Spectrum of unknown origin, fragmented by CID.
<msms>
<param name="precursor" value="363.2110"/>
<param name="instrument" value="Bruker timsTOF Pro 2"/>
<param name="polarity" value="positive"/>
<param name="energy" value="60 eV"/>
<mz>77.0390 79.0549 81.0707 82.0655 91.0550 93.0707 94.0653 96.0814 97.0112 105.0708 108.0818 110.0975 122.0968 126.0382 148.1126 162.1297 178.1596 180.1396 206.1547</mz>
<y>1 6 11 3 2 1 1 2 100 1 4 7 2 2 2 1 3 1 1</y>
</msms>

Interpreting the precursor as [M+H]+ gives M = 363.2110 - 1.0073, i.e. 362.2037 Da.
Elemental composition C20H30N2O2S (+2.6 ppm, RDBE 7), picked from 44 formulas within 10 ppm.
Subformula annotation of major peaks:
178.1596 C12H20N+, loss of C8H11NO2S
110.0975 C7H12N+, loss of C13H19NO2S
108.0818 C7H10N+, loss of C13H21NO2S
97.0112 C5H5S+, loss of C15H26N2O2
81.0707 C6H9+, loss of C14H22N2O2S
79.0549 C6H7+, loss of C14H24N2O2S
Identified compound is N-[6-(2-hydroxycyclohexyl)-6-azaspiro[2.5]octan-1-yl]-N-[(thiophen-3-yl)methyl]acetamide; C20H30N2O2S; O=C(C)N(Cc1ccsc1)C1CC12CCN(C1CCCCC1O)CC2
